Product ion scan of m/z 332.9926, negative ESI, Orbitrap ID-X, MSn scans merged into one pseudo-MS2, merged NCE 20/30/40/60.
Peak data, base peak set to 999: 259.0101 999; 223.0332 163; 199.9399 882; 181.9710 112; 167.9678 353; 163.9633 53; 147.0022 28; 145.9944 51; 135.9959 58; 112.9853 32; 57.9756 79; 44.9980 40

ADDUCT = [M-H]-
NEUTRAL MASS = 334.0001
PRECURSOR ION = C15H10ClN2OS2-
FRAGMENTS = 199.9399 C7H3ClNS2-, 167.9678 C7H3ClNS-, 163.9633 C7H2NS2-, 57.9756 CNS-
FORMULA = C15H11ClN2OS2
RDBE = 11
GROUPS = amide; thioether; benzene ring; thiazole; aryl chloride
SMILES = O=C(CSc1nc2cc(Cl)ccc2s1)Nc1ccccc1
NAME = 2-[(5-chloro-1,3-benzothiazol-2-yl)sulfanyl]-N-phenylacetamide
